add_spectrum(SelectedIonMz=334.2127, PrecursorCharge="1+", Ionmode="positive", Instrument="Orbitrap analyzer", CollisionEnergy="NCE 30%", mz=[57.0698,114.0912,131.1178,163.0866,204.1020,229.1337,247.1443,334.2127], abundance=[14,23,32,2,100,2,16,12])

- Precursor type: [M+H]+
- Elemental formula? C18H27N3O3
- Functional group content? amide, tertiary amine, benzene ring, morpholine
- Give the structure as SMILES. CC(C)(C)C(=O)Nc1ccccc1C(=O)NCCN1CCOCC1
